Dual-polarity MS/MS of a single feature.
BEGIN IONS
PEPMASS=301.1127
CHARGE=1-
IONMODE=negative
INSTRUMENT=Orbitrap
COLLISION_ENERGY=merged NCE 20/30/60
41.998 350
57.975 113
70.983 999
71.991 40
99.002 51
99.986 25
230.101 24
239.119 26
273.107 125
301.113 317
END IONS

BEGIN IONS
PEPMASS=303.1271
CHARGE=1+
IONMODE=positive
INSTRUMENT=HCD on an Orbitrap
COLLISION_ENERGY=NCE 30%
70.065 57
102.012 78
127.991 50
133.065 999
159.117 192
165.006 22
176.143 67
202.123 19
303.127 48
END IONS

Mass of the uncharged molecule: 302.1200 from 301.1127 as [M-H]-, 302.1198 from 303.1271 as [M+H]+.
{"formula": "C15H18N4OS", "fragments": "from the [M-H]- precursor, 41.998 CNO-", "smiles": "c1nnsc1NC(=O)N1CCCC1c1cc(C)ccc1C"}
